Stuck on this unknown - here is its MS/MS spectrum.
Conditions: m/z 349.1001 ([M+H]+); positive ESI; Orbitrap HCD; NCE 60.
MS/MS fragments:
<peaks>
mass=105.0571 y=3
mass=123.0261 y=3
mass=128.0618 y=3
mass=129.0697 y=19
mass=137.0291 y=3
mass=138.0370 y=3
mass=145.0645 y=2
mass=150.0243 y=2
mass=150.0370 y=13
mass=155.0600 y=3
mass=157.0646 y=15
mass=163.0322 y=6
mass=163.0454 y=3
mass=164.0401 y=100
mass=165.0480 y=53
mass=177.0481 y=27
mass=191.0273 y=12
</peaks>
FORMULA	C20H16N2O2S
SMILES	Cc1ccc2nc(NC(=O)COc3cccc4ccccc34)sc2c1
